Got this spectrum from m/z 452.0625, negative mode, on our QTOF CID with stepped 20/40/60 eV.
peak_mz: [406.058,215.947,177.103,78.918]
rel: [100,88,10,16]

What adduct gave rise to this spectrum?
[M+HCOO]-
Theoretical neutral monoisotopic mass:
407.0645
Provide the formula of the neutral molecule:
C18H19BrFN3O2
Assigned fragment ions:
406.058 C18H18BrFN3O2-, 215.947 C7H4BrFNO-, 177.103 C10H13N2O-, 78.918 Br-
Diagnostic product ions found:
78.918 = bromide
rdbe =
10
Moieties:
amide, urea, benzene ring, aryl fluoride, aryl bromide
What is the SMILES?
CC(C)NC(=O)Nc1ccc(CNC(=O)c2ccc(F)cc2Br)cc1
